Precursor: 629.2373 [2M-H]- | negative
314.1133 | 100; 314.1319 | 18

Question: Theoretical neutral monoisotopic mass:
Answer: 315.1219
Question: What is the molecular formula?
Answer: C16H17N3O4
Question: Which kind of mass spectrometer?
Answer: Bruker timsTOF Pro 2
Question: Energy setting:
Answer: 20 eV
Question: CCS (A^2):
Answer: 248.5
